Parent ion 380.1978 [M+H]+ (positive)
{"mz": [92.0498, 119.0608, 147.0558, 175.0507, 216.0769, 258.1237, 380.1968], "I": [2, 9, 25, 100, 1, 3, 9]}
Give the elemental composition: C22H25N3O3. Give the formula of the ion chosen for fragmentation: C22H26N3O3+. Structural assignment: Cc1cccc(C)c1OC1CCN(C(=O)c2ccc3c(c2)[nH]c(=O)n3C)CC1. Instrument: Bruker timsTOF Pro 2. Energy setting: stepped 20/40/60 eV. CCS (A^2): 200.9.
